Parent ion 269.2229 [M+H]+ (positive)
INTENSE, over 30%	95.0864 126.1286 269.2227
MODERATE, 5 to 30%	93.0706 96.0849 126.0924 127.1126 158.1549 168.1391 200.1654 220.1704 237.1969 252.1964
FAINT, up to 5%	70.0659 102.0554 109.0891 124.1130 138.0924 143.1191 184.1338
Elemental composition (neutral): C15H28N2O2. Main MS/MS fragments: 252.1964 C15H26NO2+, 237.1969 C14H25N2O+, 220.1704 C14H22NO+, 168.1391 C10H18NO+, 127.1126 C8H15O+, 126.1286 C8H16N+, 126.0924 C7H12NO+, 95.0864 C7H11+. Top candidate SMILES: COC1(C)CC(N(C)C(=O)CC2(N)CCC2)C1(C)C. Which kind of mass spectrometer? Bruker timsTOF Pro 2. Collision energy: 20/40/60 eV combined. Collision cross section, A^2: 168.0.
